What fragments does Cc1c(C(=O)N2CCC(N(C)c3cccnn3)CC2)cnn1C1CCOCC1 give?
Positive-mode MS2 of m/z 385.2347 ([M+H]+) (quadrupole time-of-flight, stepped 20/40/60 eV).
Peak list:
No.,M/Z,Relative
1,193.0976,100
2,109.0400,88
3,385.2353,55
4,219.1244,10
5,110.0718,2
6,163.0870,2
CCS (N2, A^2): 201.8
